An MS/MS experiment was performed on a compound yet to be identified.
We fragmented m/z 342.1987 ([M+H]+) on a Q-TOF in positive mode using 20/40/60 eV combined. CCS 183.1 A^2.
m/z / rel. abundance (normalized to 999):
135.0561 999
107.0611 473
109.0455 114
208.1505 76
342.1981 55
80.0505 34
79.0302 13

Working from [M+H]+: M = 342.1987 - 1.0073 = 341.1914 Da.
29 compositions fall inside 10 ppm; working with C20H24FN3O (+3.2 ppm; RDBE 10).
Fragment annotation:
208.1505 C13H19FN+, loss of C7H6N2O
135.0561 C7H7N2O+, loss of C13H18FN
109.0455 C7H6F+, loss of C13H19N3O; fluorobenzyl
Which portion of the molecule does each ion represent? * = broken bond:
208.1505 *N(Cc1ccccc1F)C1CCCCC1
135.0561 *C(=O)CCc1ccncn1
109.0455 *Cc1ccccc1F
Output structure c1ccc(F)c(CN(C(=O)CCc2ccncn2)C2CCCCC2)c1, formula C20H24FN3O.
